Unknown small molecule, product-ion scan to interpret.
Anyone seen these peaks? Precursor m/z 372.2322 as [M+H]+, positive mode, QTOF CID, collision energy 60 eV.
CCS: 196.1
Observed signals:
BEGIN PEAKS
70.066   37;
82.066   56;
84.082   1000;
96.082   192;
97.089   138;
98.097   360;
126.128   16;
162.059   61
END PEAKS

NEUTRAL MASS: 371.2243
PRECURSOR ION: C18H34N3O3S+
FRAGMENTS: 162.059 C6H12NO2S+, 98.097 C6H12N+, 97.089 C6H11N+, 96.082 C6H10N+, 84.082 C5H10N+, 82.066 C5H8N+, 70.066 C4H8N+
DIAGNOSTIC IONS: 84.082 = tetrahydropyridinium (piperidine type); 70.066 = pyrrolinium (proline/pyrrolidine immonium)
FORMULA: C18H33N3O3S
SMILES: CC1CCCC(C)N1C(=O)CN1CCC(S(=O)(=O)N2CCCC2)CC1
